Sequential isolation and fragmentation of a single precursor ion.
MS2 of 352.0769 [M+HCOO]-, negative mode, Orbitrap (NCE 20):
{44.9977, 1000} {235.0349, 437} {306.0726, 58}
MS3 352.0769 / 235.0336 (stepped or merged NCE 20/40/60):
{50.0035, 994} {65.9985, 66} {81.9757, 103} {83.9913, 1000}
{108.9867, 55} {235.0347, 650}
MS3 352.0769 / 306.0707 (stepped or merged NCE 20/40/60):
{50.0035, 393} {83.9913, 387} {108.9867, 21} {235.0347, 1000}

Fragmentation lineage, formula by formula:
C15H15FN3O4S-, minus CH2O2 gives C14H13FN3O2S-
formula	C14H14FN3O2S
smiles	c1(CNC(=O)c2csc(C(=O)NCC)n2)ccccc1F
